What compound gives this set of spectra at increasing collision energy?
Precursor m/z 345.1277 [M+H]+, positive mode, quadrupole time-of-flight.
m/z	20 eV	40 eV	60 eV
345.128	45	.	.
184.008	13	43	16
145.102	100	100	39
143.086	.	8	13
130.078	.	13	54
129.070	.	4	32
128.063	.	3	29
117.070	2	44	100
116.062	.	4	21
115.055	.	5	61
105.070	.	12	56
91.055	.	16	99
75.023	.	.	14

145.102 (C11H13+) rules the low-energy spectrum, and 117.070 (C9H9+) rules the high-energy one.
FORMULA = C18H20N2O3S
SMILES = NS(=O)(=O)c1cccc(C(=O)NCC2CCCc3ccccc32)c1
